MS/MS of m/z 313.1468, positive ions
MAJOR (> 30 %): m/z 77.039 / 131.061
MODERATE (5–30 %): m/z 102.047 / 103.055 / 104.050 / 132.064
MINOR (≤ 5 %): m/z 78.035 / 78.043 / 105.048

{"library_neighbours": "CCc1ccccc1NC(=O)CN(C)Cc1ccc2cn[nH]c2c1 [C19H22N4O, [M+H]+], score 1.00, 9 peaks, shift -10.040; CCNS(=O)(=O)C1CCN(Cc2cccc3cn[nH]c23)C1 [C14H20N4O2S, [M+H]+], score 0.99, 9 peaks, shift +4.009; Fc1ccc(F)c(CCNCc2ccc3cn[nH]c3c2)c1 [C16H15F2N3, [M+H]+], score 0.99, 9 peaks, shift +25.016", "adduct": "[M+H]+", "candidate_formulas": "C17H17FN4O (+2.8 ppm), C13H23ClF2N2O2 (-6.7 ppm), C13H26Cl2N2O2 (+7.7 ppm), C12H24O9 (-8.0 ppm); 35 CHNOPSFCl formulas within 10 ppm", "formula": "C17H17FN4O", "fragments": "131.061 C8H7N2+; 77.039 C6H5+", "smiles": "CN(CC(=O)Nc1cccc(F)c1)Cc1ccc2cn[nH]c2c1", "instrument": "Bruker timsTOF Pro 2", "collision_energy": "60 eV", "ccs": "176.1"}
